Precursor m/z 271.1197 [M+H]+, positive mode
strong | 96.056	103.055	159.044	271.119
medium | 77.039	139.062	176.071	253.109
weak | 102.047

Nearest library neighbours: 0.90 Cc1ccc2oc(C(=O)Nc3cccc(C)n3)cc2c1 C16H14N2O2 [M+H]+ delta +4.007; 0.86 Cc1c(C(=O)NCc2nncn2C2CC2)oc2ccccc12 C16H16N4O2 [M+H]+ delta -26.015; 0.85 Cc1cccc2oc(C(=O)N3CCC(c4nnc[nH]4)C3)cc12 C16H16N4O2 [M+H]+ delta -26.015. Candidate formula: C14H14N4O2. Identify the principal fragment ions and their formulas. 253.109 C14H13N4O+, 159.044 C10H7O2+, 103.055 C8H7+, 96.056 C4H6N3+, 77.039 C6H5+. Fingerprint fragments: 77.039 = phenyl. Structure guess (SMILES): Cc1ccc2oc(C(=O)NCCc3nnc[nH]3)cc2c1. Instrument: Bruker timsTOF Pro 2. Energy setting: 20/40/60 eV combined. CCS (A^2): 168.5.
